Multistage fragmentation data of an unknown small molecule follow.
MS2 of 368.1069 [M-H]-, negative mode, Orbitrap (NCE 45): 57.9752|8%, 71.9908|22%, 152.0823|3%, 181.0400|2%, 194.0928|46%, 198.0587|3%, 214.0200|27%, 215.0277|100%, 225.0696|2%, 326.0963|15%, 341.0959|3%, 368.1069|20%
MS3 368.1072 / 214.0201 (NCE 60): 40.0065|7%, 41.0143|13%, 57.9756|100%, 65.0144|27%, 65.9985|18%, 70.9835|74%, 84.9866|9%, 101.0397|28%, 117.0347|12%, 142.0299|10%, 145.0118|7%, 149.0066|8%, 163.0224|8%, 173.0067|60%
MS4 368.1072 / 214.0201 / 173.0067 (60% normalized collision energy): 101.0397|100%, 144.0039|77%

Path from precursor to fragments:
C19H18N3O3S-, minus C8H12NO2 gives C11H6N2OS-, minus CHN2 gives C10H5OS-
{"formula": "C19H19N3O3S", "smiles": "CC(=O)N1CCC(C(=O)Nc2nc(-c3cc4ccccc4o3)cs2)CC1"}
